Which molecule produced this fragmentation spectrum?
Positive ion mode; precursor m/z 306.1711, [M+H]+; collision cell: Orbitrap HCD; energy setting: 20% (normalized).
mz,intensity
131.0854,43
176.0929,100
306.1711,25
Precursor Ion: C18H20N5+
Fragments: 176.0929 C8H10N5+, 131.0854 C10H11+
Formula: C18H19N5
Groups: benzene ring; pyrazole; pyrimidine
Smiles: Cc1cnn(-c2cc(NC3CCCc4ccccc43)ncn2)c1
